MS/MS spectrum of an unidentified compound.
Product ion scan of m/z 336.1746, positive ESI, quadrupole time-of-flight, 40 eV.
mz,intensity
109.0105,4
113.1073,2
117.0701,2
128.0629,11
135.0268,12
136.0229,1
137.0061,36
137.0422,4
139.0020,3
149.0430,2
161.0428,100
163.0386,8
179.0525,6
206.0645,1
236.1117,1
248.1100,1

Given [M+H]+, one obtains M = 336.1746 - 1.0073 = 335.1673 Da.
Q: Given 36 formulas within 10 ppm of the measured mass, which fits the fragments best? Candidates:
C17H25N3O2S +1.7 ppm, 99%
C14H23F2N3O4 +5.0 ppm, 93%
C13H25N3O7 -5.7 ppm, 85%
C19H23F2NO2 -7.0 ppm, 91%
No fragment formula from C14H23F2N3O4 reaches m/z 136.0229, yet C17H25N3O2S explains it as C7H6NS+.
Top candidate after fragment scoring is C17H25N3O2S at +1.7 ppm with RDBE 7.
Peak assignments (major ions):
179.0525 C10H11OS+, loss of C7H15N3O
161.0428 C10H9S+, loss of C7H17N3O2
137.0422 C8H9S+, loss of C9H17N3O2
137.0061 C7H5OS+, loss of C10H21N3O
135.0268 C8H7S+, loss of C9H19N3O2
109.0105 C6H5S+, loss of C11H21N3O2
Compound: 2-{4-[2-(propan-2-ylsulfanyl)benzoyl]-1,4-diazepan-1-yl}acetamide. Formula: C17H25N3O2S. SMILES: CC(C)Sc1ccccc1C(=O)N1CCCN(CC(N)=O)CC1.
